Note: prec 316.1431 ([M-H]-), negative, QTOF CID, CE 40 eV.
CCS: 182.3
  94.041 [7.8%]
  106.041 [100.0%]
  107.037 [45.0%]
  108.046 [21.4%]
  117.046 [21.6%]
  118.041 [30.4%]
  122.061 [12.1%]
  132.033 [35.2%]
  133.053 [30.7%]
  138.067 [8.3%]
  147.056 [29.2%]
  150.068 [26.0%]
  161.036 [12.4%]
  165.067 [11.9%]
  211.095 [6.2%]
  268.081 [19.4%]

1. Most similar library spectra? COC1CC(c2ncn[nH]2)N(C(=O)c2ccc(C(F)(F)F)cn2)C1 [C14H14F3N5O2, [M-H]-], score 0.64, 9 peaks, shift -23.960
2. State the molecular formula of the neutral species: C15H19N5O3
3. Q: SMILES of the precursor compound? n1cn[nH]c1C1CC(OC)CN1C(=O)c1cc(C)nc(OC)c1
